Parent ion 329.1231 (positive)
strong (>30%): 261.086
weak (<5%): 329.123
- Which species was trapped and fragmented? [M+H]+
- Which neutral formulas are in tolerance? C15H20O8 (0.0 ppm), C14H15F3N4O2 (+3.4 ppm), C11H19ClF6N2 (+5.3 ppm); 58 CHNOPSFCl formulas within 10 ppm
- Identify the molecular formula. C14H15F3N4O2
- What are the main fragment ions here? 261.086 C11H12F3N2O2+
- Groups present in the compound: amide; pyridine; pyrazole; trifluoromethyl
- Elucidated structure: CN(CCn1cccn1)C(=O)c1cccc(OCC(F)(F)F)n1
- Which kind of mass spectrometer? Bruker timsTOF Pro 2
- CE: 20 eV
- Collision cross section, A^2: 169.5
